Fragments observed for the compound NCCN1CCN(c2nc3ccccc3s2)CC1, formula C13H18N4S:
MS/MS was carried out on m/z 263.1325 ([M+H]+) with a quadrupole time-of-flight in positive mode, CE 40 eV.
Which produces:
96.081(3) / 109.012(14) / 134.007(7) / 136.023(13) / 150.038(25) / 151.035(7) / 161.018(8) / 163.034(6) / 175.034(12) / 176.054(4) / 177.049(57) / 188.041(5) / 202.045(16) / 203.065(100) / 217.068(6) / 220.091(5)
